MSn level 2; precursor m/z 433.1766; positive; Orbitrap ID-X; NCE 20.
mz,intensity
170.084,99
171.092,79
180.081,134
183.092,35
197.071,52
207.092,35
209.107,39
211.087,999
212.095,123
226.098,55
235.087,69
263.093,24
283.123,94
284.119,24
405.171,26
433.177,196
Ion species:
[M+H]+
Formula:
C26H20N6O
What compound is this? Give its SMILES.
O=C(Cn1nnc(-c2ccncc2)c1-c1ccccc1)Nc1ccc(-c2ccccc2)cn1
Give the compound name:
IWP-O1
